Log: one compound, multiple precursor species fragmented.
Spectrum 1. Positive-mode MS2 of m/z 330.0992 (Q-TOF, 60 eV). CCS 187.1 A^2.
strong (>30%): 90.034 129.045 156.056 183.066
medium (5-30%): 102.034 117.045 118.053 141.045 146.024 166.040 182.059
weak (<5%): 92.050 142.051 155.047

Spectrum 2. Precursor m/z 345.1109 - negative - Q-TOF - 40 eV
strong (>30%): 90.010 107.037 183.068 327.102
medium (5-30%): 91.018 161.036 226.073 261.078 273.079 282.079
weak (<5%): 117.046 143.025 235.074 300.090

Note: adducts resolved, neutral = 346.1185 from 330.0992 as [M+H-NH3]+, 346.1182 from 345.1109 as [M-H]-.
formula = C18H14N6O2
fragments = from the [M+H-NH3]+ precursor, 183.066 C10H7N4+, 156.056 C9H6N3+, 129.045 C8H5N2+, 118.053 C7H6N2+, 90.034 C6H4N+
smiles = N#Cc1cnn(-c2cccc(C(=O)Nc3ccccc3C(N)=O)c2)c1N
name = 3-(5-amino-4-cyano-1H-pyrazol-1-yl)-N-(2-carbamoylphenyl)benzamide
